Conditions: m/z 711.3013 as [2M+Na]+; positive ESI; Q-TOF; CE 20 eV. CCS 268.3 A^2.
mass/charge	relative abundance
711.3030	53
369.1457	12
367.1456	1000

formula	C19H24N2O2S
